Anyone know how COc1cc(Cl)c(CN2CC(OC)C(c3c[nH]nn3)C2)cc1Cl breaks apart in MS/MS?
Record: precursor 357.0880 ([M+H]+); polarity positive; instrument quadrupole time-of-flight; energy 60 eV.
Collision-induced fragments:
Strong | 75.0230; 111.0000 [C6H4Cl+]; 138.9950 [C7H4ClO+]; 188.9874 [C8H7Cl2O+]
Medium | 74.0151
Ion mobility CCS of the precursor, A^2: 180.9
